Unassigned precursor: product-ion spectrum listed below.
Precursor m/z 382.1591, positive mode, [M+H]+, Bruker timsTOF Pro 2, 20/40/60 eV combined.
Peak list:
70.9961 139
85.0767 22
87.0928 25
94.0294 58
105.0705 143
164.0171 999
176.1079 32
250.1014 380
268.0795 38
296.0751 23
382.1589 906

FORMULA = C21H23N3O2S
GROUPS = amide; tertiary amine; benzene ring; piperazine; furan; thiazole
SMILES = Cc1ccccc1CC(=O)N1CCN(Cc2csc(-c3ccoc3)n2)CC1
